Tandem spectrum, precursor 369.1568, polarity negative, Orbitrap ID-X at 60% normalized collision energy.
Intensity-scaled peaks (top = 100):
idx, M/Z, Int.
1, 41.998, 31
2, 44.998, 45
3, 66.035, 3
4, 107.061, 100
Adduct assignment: [M+HCOO]-. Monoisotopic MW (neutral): 324.1586. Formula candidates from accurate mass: C18H20N4O2 (-0.1 ppm), C15H29FO2S2 (-2.2 ppm), C11H20N10S (-2.2 ppm), C13H20F4N4O (+3.9 ppm), C11H17FN10O (+4.7 ppm); 18 CHNOPSFCl formulas within 5 ppm. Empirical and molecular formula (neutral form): C18H20N4O2. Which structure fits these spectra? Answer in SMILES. Cc1ccc(N2CC(NC(=O)Nc3cccc(C)n3)CC2=O)cc1.
